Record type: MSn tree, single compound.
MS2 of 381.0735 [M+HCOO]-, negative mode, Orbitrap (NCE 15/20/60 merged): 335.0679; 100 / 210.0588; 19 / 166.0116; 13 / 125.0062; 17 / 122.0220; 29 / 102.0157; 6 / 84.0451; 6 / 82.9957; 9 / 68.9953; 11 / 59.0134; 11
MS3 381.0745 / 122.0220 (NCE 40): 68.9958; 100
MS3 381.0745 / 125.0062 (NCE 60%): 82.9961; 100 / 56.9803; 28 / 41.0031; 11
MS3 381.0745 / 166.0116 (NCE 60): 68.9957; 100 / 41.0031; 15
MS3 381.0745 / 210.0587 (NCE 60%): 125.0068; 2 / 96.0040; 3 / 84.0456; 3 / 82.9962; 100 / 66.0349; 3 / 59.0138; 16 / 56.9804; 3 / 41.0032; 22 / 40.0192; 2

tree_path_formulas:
C14H16F3N2O5S-, minus C10H13NO5S gives C4H3F3N-
C14H16F3N2O5S-, minus C8H11F3N2O4 gives C6H5OS-
{"formula": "C13H15F3N2O3S", "smiles": "O=C(CC(=O)N1CCOC(c2cccs2)C1)NCC(F)(F)F"}
